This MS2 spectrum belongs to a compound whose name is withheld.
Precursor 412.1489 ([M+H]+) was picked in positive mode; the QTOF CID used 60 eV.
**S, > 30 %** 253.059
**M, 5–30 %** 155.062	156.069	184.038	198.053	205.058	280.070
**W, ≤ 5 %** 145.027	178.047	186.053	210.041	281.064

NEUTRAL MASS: 411.1406
PRECURSOR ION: C19H21F3N3O4+
FRAGMENTS: 253.059 C12H8F3N2O+; 210.041 C10H5F3N2+; 145.027 C7H4F3+
FORMULA: C19H20F3N3O4
RDBE: 10
SMILES: Cc1cc(=O)c(C(=O)NC2(CCO)CCOC2)nn1-c1cccc(C(F)(F)F)c1
